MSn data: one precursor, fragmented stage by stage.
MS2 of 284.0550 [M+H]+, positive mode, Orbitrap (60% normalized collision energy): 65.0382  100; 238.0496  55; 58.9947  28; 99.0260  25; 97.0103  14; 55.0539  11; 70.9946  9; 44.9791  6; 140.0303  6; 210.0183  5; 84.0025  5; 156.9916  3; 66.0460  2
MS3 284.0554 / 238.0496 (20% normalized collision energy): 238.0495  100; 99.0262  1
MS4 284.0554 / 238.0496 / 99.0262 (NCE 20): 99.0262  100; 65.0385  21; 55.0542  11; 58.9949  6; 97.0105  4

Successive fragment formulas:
C13H12F2NO2S+, minus CH2O2 gives C12H10F2NS+
1. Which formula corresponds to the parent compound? C13H11F2NO2S
2. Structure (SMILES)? C(=O)(O)C(C)(C)c1csc(-c2c(F)cccc2F)n1
